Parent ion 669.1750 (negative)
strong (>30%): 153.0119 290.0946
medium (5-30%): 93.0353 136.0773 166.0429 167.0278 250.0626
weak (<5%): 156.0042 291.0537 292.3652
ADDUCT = [2M-H]-
FORMULA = C17H18ClNO4
PRECURSOR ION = C34H35Cl2N2O8-
GROUPS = carboxylic acid; tertiary amine; benzene ring; morpholine; furan; aryl chloride
SMILES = CC(c1ccc(C(=O)O)o1)N1CCOC(c2ccc(Cl)cc2)C1
INSTRUMENT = Bruker timsTOF Pro 2
COLLISION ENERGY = 60 eV
CCS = 256.1
